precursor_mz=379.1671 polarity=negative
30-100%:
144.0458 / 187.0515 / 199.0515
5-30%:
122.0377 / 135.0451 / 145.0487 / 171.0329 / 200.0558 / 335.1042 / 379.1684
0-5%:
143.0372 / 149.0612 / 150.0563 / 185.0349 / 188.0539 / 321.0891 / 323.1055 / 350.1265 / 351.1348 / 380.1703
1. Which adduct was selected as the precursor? [M-H]-
2. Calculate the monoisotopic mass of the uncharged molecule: 380.1736
3. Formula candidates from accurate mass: C22H24N2O4 (+2.0 ppm), C20H29O5P (-2.3 ppm), C17H30F2N2OS2 (-6.3 ppm), C19H26ClFN4O (-9.3 ppm); 83 CHNOPSFCl formulas within 10 ppm
4. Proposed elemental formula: C22H24N2O4
5. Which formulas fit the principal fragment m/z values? 335.1042 C19H15N2O4-, 199.0515 C11H7N2O2-, 187.0515 C10H7N2O2-, 185.0349 C10H5N2O2-, 171.0329 C10H5NO2-, 144.0458 C9H6NO-, 143.0372 C9H5NO-, 135.0451 C8H7O2-
6. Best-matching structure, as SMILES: CCOc1ccc(CCNC(=O)c2c[nH]c(=O)c3ccccc23)cc1OCC
7. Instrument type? Bruker timsTOF Pro 2
8. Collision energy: 40 eV
9. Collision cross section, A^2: 189.4
